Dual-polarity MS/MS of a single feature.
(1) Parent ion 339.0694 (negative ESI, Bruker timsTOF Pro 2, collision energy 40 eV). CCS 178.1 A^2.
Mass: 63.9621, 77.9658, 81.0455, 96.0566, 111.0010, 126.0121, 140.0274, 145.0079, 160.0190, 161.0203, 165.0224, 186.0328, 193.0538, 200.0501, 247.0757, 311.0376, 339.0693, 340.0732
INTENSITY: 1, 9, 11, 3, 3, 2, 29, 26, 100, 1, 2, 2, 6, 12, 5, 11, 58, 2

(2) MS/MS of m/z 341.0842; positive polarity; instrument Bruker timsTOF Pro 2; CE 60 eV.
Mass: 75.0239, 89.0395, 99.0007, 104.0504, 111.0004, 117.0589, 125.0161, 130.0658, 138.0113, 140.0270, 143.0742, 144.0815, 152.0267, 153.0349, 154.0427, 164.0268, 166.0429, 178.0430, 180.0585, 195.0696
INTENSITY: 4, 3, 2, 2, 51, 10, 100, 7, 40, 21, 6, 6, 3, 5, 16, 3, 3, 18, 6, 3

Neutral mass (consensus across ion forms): 340.0767 from 339.0694 as [M-H]-; 340.0769 from 341.0842 as [M+H]+
1. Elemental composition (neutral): C14H17ClN4O2S
2. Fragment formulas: from the [M-H]- precursor, 311.0376 C12H12ClN4O2S-, 200.0501 C7H10N3O2S-, 145.0079 C4H5N2O2S-, 140.0274 C7H7ClN-, 81.0455 C4H5N2-
3. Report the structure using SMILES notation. Cn1nccc1S(=O)(=O)NC1CCN(c2ccc(Cl)cc2)C1
4. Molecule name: N-[1-(4-chlorophenyl)pyrrolidin-3-yl]-1-methyl-1H-pyrazole-5-sulfonamide
